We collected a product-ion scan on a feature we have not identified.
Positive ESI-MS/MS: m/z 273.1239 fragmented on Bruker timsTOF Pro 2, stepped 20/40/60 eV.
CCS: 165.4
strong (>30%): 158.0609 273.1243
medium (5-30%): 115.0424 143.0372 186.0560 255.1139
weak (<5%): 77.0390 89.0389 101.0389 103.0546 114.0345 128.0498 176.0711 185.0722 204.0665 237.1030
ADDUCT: [M+H]+
NEUTRAL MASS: 272.1161
PRECURSOR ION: C15H17N2O3+
FRAGMENTS: 255.1139 C15H15N2O2+; 186.0560 C11H8NO2+; 158.0609 C10H8NO+; 143.0372 C9H5NO+; 115.0424 C8H5N+
NEUTRAL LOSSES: H2O (water) to 255.1139
DIAGNOSTIC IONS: 77.0390 = phenyl
FORMULA: C15H16N2O3
RDBE: 9
GROUPS: amide, alcohol, methoxy, benzene ring, pyridine
NAME: 6-methoxy-N-[(1s,3s)-3-hydroxycyclobutyl]quinoline-2-carboxamide
SMILES: COc1ccc2nc(C(=O)NC3CC(O)C3)ccc2c1
